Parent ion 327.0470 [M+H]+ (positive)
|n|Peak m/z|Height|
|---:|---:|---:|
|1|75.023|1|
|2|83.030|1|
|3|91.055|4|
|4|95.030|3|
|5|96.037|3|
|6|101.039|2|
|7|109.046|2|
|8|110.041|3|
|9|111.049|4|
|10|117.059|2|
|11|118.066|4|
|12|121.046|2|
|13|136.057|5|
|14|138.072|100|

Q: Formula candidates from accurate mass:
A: C15H13Cl2FN2O (+2.5 ppm), C18H11FO3S (-4.8 ppm), C12H17F2O2PS2 (+6.6 ppm), C9H11F5O7 (-8.5 ppm), C10H15ClF4O3S (+9.4 ppm); 107 CHNOPSFCl formulas within 10 ppm
Q: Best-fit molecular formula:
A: C15H13Cl2FN2O
Q: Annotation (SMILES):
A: CC(Nc1ccc(F)cc1)C(=O)Nc1ccc(Cl)cc1Cl
Q: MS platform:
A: Bruker timsTOF Pro 2
Q: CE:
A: 20/40/60 eV combined
Q: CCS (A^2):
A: 176.6
